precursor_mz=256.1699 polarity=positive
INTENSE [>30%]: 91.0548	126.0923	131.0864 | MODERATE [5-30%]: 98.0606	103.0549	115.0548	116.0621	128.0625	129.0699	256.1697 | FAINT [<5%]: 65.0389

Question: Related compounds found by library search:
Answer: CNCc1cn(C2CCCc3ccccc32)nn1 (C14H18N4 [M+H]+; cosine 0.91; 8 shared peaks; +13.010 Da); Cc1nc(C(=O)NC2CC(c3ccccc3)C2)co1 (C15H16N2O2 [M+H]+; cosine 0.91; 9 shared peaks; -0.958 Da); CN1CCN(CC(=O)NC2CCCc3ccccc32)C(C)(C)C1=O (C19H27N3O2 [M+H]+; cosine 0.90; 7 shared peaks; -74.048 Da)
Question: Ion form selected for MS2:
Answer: [M+H-CH3OH]+
Question: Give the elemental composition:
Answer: C18H25NO2
Question: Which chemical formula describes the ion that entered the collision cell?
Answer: C17H22NO+
Question: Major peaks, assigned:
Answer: 131.0864 C10H11+, 126.0923 C7H12NO+, 116.0621 C9H8+, 98.0606 C5H8NO+, 91.0548 C7H7+
Question: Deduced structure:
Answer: COCCC1(C(=O)NCC2CC2c2ccccc2)CCC1
Question: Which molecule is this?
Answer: 1-(2-methoxyethyl)-N-[(2-phenylcyclopropyl)methyl]cyclobutane-1-carboxamide
Question: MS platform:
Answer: Bruker timsTOF Pro 2
Question: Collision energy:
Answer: 20/40/60 eV combined
Question: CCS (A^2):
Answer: 163.2
